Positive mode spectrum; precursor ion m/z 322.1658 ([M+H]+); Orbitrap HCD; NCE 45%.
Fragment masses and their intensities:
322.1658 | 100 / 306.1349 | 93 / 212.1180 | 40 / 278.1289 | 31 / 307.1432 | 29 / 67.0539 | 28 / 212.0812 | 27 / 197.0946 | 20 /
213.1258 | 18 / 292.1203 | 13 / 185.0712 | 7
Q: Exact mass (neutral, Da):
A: 321.1590
Q: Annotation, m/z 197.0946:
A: C12H11N3+
Q: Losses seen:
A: CH3 (a methyl radical) to 307.1432
Q: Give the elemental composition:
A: C18H19N5O
Q: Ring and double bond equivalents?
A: 12
Q: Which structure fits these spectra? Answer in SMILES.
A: Cc1ccc(Oc2ccc(Nc3cc(C(C)C)ncn3)cc2)nn1
